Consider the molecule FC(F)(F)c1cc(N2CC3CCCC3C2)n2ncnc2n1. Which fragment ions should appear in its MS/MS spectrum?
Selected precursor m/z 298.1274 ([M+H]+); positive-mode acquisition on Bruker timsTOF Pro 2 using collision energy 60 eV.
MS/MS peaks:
'90.0156','8'; '142.0221','16'; '162.0285','25'; '184.0433','6' [C6H4F2N5+]; '187.0239','10' [C6H2F3N4+]; '204.0500','15' [C6H5F3N5+]; '216.0497','100' [C7H5F3N5+]
Collision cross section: 164.3
